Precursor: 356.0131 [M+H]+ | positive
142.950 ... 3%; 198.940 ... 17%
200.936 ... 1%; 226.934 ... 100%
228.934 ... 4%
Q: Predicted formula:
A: C14H14BrNO5
Q: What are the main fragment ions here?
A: 226.934 C8H4BrO3+; 198.940 C7H4BrO2+
Q: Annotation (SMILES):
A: O=C(O)C1CCCN(C(=O)c2cc3c(cc2Br)OCO3)C1
Q: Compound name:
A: 1-(6-bromo-1,3-dioxaindane-5-carbonyl)piperidine-3-carboxylic acid
Q: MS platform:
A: Bruker timsTOF Pro 2
Q: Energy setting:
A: 40 eV
Q: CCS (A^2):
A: 164.1
